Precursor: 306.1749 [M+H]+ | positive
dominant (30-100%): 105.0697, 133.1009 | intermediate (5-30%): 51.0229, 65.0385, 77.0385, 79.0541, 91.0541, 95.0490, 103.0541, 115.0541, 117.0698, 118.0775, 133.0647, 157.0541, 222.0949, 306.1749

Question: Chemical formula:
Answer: C15H23N5S
Question: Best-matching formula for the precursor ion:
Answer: C15H24N5S+
Question: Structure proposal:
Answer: CC(C)c1ccc(CNCCCSc2nnnn2C)cc1
Question: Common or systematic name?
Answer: 3-[(1-methyl-1H-tetrazol-5-yl)sulfanyl]-N-[4-(propan-2-yl)benzyl]propan-1-amine
Question: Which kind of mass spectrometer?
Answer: Orbitrap ID-X, MSn scans merged into one pseudo-MS2
Question: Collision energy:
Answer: stepped or merged NCE 20/30/40/60
